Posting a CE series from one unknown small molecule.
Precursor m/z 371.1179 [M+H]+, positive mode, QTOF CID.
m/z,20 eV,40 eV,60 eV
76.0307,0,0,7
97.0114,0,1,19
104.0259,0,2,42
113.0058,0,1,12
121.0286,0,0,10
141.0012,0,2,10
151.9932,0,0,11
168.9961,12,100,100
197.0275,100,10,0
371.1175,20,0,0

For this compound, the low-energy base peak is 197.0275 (C9H9O3S+) and the high-energy base peak is 168.9961 (C7H5O3S+).
{"fragments": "197.0275 C9H9O3S+, 168.9961 C7H5O3S+, 141.0012 C6H5O2S+, 113.0058 C5H5OS+, 97.0114 C5H5S+", "formula": "C18H18N4O3S", "smiles": "CCS(=O)(=O)c1ccccc1C(=O)Nc1cccc(-c2n[nH]c(C)n2)c1"}
